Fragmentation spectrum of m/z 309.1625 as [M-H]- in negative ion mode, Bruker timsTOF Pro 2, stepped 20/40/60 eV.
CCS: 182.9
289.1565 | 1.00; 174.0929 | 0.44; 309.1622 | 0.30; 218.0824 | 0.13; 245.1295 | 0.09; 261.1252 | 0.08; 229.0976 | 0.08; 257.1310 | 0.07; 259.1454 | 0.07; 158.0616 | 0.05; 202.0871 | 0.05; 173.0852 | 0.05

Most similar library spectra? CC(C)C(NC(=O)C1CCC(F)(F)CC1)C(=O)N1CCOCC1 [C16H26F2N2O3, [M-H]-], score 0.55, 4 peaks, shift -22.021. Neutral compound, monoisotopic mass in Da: 310.1693. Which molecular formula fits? C16H23FN2O3. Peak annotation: 289.1565 C16H21N2O3-; 261.1252 C14H17N2O3-; 259.1454 C15H19N2O2-; 245.1295 C14H17N2O2-; 229.0976 C13H13N2O2-; 218.0824 C12H12NO3-; 174.0929 C11H12NO-; 158.0616 C10H8NO-. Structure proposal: CCN(CCO)C(=O)c1ccc(NC(=O)CC(C)C)c(F)c1. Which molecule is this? N-ethyl-3-fluoro-N-(2-hydroxyethyl)-4-(3-methylbutanamido)benzamide.
